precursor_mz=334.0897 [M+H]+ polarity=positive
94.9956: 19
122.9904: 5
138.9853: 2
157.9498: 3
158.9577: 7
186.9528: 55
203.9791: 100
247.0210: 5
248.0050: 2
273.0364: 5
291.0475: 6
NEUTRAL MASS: 333.0817
FORMULA: C12H19N3O4S2
FRAGMENTS: 291.0475 C10H15N2O4S2+, 203.9791 C6H6NO3S2+, 186.9528 C6H3O3S2+, 158.9577 C5H3O2S2+, 94.9956 C5H3S+
GROUPS: amide; alcohol; tertiary amine; sulfonamide; piperazine; thiophene
SMILES: c1(C(=O)N2CCN(CCO)CC2)cc(S(N)(=O)=O)c(C)s1
INSTRUMENT: Bruker timsTOF Pro 2
COLLISION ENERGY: 40 eV
CCS: 185.1
